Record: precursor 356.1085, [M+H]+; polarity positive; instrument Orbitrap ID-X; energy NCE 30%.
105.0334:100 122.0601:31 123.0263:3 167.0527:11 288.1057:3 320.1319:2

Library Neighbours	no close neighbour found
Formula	C17H22ClNO3S
Diagnostic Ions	105.0334 = benzoyl
Class	Benzoic acids and derivatives
Smiles	COC(=O)CCCCC1SCC(NC(=O)c2ccccc2)C1Cl
